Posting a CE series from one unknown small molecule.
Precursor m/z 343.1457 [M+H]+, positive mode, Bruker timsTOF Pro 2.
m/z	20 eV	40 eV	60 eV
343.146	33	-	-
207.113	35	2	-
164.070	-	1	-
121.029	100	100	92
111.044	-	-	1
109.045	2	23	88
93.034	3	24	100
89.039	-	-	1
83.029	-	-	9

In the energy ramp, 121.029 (C7H5O2+) starts as the base peak and 93.034 (C6H5O+) ends as it.
- Exercise: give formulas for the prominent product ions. 121.029 C7H5O2+, 109.045 C7H6F+, 93.034 C6H5O+
- Suggest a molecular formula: C19H19FN2O3
- SMILES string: O=C(Cc1ccc(F)cc1)N1CCN(C(=O)c2cccc(O)c2)CC1
